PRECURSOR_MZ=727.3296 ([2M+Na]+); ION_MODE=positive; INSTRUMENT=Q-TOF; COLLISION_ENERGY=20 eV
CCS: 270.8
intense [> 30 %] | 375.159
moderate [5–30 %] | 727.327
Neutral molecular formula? C20H21FN4O.
